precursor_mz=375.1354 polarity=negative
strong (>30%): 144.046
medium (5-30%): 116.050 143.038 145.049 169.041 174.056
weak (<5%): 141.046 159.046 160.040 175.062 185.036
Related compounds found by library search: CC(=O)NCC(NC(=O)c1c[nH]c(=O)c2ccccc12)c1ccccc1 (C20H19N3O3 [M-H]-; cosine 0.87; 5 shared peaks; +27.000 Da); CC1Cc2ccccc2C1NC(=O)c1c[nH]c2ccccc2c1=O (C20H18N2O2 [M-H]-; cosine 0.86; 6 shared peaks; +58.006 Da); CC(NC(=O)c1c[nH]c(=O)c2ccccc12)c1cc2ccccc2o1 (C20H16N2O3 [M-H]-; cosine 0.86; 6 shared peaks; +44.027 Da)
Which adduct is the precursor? [M-H]-
If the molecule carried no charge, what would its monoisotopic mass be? 376.1423
Write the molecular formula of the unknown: C22H20N2O4
The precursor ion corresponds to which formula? C22H19N2O4-
Canonical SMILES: CCOc1cccc2cc(C(C)NC(=O)c3c[nH]c(=O)c4ccccc34)oc12
Instrument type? Bruker timsTOF Pro 2
Collision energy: 60 eV
CCS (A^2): 196.8
